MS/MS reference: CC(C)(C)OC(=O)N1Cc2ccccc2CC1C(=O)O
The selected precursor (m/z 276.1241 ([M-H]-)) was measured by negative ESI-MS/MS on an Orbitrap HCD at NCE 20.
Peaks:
**STRONG** 158.0601 [C10H8NO-] 202.0498 [C11H8NO3-]
**MEDIUM** 41.9980 [CNO-] 115.0547 [C9H7-] 130.0654 [C9H8N-] 159.0441 [C10H7O2-] 176.0706 [C10H10NO2-] 276.1228 [C15H18NO4-]
